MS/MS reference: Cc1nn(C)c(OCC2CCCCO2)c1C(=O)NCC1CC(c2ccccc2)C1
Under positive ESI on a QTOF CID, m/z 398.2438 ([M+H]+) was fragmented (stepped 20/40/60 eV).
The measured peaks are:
79.055 5 C6H7+
81.070 13 C6H9+
91.055 38 C7H7+
97.065 8 C6H9O+
99.081 42 C6H11O+
113.071 17 C5H9N2O+
138.067 54 C6H8N3O+
139.051 71 C6H7N2O2+
141.066 6 C6H9N2O2+
145.101 15 C11H13+
162.128 18 C11H16N+
211.144 23 C11H19N2O2+
237.124 14 C12H17N2O3+
282.161 7 C17H20N3O+
300.171 100 C17H22N3O2+
398.244 58 C23H32N3O3+
